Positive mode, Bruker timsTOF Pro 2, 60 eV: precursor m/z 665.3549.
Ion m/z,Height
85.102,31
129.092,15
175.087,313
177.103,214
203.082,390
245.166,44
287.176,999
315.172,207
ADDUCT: [2M+H]+
FORMULA: C18H24N2O4
FRAGMENTS: 315.172 C18H23N2O3+; 287.176 C17H23N2O2+; 203.082 C11H11N2O2+; 177.103 C10H13N2O+; 175.087 C10H11N2O+
GROUPS: carboxylic acid; amide; lactam; benzene ring
SMILES: CCC(CC)(CC(=O)Nc1ccc(N2CCCC2=O)cc1)C(=O)O
